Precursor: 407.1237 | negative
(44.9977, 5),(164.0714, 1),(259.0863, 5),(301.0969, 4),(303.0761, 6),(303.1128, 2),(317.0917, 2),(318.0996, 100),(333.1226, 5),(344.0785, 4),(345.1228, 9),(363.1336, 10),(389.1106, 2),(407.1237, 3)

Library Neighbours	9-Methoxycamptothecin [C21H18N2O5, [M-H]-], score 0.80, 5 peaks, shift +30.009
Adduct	[M-H]-
Neutral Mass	408.1321
Candidate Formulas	C14H21F5N2O6 (-2.5 ppm), C10H27Cl2N8O3P (-2.7 ppm), C22H20N2O6 (-2.8 ppm), C12H23F3N4O6S (+4.7 ppm); 99 CHNOPSFCl formulas within 5 ppm
Formula	C22H20N2O6
Groups	lactone; alcohol; benzene ring; pyridine
Smiles	c1c2c(nc3ccccc13)-c1cc3c(c(=O)n1C2OCCO)COC(=O)C3(O)CC
Instrument	Orbitrap ID-X, MSn scans merged into one pseudo-MS2
Collision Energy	merged NCE 15/20/40/60
